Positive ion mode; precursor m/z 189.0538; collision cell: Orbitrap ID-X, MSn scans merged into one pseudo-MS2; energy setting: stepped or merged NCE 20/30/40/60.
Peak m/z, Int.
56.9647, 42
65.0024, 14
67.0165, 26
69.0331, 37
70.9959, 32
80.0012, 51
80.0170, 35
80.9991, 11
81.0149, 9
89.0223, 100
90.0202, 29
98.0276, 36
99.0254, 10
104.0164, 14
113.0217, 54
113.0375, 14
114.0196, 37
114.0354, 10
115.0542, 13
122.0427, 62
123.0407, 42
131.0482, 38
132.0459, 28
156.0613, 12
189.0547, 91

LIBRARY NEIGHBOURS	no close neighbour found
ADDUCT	[M]+
CANDIDATE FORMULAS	C4H10F3N3S (-2.1 ppm), C9H7N3O2 (+2.8 ppm), C6H8FN3O3 (-3.3 ppm)
FORMULA	C9H7N3O2
FRAGMENTS	67.0165 C2HN3+
SMILES	O=C(O)c1ccc(-c2ncn[nH]2)cc1
